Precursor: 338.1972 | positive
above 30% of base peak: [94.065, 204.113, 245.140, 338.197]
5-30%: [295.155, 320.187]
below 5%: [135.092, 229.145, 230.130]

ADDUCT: [M+H]+
CANDIDATE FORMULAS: C11H24F5N5O (-0.5 ppm), C19H23N5O (-1.0 ppm), C14H23F4N5 (+2.9 ppm), C16H29F2NO2S (+3.6 ppm), C16H24FN5O2 (-4.4 ppm); 11 CHNOPSFCl formulas within 5 ppm
FORMULA: C19H23N5O
FRAGMENTS: 245.140 C13H17N4O+, 204.113 C11H14N3O+, 94.065 C6H8N+
GROUPS: amide; tertiary amine; pyridine; piperazine; pyrimidine
SMILES: Cc1cc(C(=O)N2CCN(Cc3cccnc3)CC2)nc(C2CC2)n1
INSTRUMENT: Orbitrap ID-X
COLLISION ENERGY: NCE 20
